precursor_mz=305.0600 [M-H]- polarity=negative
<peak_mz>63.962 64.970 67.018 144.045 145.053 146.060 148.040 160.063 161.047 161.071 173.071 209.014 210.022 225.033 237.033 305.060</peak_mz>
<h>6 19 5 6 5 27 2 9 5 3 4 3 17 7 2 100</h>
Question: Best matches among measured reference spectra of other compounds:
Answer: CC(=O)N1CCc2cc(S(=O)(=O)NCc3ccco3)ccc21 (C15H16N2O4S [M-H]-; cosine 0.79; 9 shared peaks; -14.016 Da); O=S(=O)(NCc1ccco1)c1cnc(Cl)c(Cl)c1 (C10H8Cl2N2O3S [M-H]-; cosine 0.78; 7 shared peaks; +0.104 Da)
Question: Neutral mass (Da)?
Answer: 306.0674
Question: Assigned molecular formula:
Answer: C14H14N2O4S
Question: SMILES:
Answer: O=C1CCc2cc(S(=O)(=O)NCc3ccco3)ccc2N1
Question: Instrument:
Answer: Orbitrap ID-X
Question: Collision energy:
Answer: merged NCE 20/45/60
